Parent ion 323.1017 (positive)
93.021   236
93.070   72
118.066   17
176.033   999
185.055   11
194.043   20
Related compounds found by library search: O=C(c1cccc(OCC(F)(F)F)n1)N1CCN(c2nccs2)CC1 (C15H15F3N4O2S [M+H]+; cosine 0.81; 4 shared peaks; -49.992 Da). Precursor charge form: [M+H-H2O]+. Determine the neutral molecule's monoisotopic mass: 340.1035. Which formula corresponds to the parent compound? C16H15F3N2O3. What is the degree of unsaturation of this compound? 9. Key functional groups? amide, alcohol, benzene ring, pyridine, trifluoromethyl. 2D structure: O=C(NCc1ccccc1CO)c1cccc(OCC(F)(F)F)n1. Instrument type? Bruker timsTOF Pro 2. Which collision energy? 40 eV. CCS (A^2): 173.0.
